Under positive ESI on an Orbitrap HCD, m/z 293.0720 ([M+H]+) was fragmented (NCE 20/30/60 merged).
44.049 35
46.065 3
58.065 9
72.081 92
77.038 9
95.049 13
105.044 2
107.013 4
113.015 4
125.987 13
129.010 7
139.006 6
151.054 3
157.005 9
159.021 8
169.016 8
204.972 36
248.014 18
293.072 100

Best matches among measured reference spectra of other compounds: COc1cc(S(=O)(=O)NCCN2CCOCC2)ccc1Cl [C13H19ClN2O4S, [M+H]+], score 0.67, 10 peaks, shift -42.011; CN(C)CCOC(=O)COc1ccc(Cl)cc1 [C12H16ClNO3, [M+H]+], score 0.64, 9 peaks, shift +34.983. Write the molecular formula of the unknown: C11H17ClN2O3S. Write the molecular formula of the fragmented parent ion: C11H18ClN2O3S+. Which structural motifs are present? methoxy; secondary amine; sulfonamide; benzene ring; aryl chloride. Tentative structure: CCNCCNS(=O)(=O)c1ccc(OC)c(Cl)c1.
